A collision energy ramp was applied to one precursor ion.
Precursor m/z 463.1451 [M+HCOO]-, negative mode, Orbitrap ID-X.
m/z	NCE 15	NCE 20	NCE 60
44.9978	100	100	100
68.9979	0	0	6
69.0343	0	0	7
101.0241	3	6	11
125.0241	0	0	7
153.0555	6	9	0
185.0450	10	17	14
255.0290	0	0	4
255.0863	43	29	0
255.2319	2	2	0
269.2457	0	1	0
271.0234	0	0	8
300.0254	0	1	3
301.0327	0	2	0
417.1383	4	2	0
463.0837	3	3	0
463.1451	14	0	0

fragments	255.0863 C12H15O6-; 185.0450 C8H9O5-; 101.0241 C4H5O3-; 44.9978 CHO2-
formula	C18H26O11
name	oleoside dimethyl ester
smiles	CC=C1C(OC2OC(CO)C(O)C(O)C2O)OC=C(C(=O)OC)C1CC(=O)OC
main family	Oleaceae
